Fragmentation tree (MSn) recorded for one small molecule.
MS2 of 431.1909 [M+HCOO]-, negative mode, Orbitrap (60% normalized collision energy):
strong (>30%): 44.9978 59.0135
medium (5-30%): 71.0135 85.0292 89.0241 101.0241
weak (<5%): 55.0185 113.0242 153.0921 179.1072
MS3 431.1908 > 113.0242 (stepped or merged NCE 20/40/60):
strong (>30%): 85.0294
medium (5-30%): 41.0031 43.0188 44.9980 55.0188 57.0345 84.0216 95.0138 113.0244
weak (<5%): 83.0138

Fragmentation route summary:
C20H31O10- -(C15H26O7)-> C5H5O3-
{"formula": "C19H30O8", "class": "Lipids and lipid-like molecules > Fatty Acyls > Fatty acyl glycosides", "np_class": "Terpenoids; Apocarotenoids; Megastigmanes", "smiles": "C1(OC(C=CC2C(C)=CC(=O)CC2(C)C)CO)OC(CO)C(O)C(O)C1O", "reported_from": "Opuntia ficus-indica"}
